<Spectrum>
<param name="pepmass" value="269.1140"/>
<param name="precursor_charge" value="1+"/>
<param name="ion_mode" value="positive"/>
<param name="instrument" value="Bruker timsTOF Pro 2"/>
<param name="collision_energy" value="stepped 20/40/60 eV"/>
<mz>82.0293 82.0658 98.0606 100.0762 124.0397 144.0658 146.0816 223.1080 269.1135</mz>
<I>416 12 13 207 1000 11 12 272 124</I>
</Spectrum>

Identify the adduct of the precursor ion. [M+H]+. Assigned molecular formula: C12H16N2O5. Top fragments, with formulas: 223.1080 C11H15N2O3+; 124.0397 C6H6NO2+; 82.0293 C4H4NO+. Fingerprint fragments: 100.0762 = methylene-morpholinium. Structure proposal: Cc1noc(C)c1C(=O)N1CCOC(C)(C(=O)O)C1.
